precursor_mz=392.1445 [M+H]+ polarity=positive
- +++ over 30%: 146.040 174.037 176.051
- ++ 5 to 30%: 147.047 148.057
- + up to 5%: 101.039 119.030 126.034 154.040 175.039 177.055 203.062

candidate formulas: C19H22FN3O3S (+1.6 ppm), C10H23ClFN7O6 (-2.6 ppm), C17H27FNO4PS (-2.6 ppm), C13H27FNO9P (-9.0 ppm); 123 CHNOPSFCl formulas within 10 ppm
formula: C19H22FN3O3S
precursor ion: C19H23FN3O3S+
fragments: 203.062 C11H8FN2O+; 176.051 C10H7FNO+; 148.057 C9H7FN+; 146.040 C9H5FN+
groups: amide, sulfone, tertiary amine, benzene ring, pyridine, piperidine, aryl fluoride
smiles: O=C(c1cnc2ccc(F)cc2c1)N1CCC(N2CCS(=O)(=O)CC2)CC1
instrument: Bruker timsTOF Pro 2
collision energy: 60 eV
ccs: 186.2
